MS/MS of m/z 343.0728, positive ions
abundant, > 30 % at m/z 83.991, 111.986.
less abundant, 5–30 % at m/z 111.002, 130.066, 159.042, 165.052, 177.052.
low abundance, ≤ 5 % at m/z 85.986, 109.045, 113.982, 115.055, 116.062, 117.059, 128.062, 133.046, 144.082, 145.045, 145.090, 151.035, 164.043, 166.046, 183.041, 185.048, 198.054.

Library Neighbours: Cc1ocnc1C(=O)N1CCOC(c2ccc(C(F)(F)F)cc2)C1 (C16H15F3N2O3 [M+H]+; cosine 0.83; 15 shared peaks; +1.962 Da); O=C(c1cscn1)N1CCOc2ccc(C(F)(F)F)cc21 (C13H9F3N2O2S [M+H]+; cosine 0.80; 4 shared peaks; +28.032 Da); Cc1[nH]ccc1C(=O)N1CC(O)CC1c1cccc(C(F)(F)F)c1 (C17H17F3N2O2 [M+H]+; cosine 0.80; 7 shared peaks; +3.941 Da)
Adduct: [M+H]+
Neutral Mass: 342.0650
Formula: C15H13F3N2O2S
Smiles: O=C(c1cscn1)N1CCOC(c2ccc(C(F)(F)F)cc2)C1
Instrument: Bruker timsTOF Pro 2
Collision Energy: 60 eV
Ccs: 175.2
